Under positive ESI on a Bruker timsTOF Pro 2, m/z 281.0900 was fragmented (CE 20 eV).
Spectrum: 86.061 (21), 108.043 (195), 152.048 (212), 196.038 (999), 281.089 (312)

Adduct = [M+Na]+
Candidate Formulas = C14H14N2O3 (+1.3 ppm), C11H18ClF3O (+3.7 ppm), C11H21ClF2S (-4.9 ppm); 25 CHNOPSFCl formulas within 10 ppm
Formula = C14H14N2O3
Precursor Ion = C14H14N2NaO3+
Smiles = NC(=O)CCCOC(=O)c1nccc2ccccc12
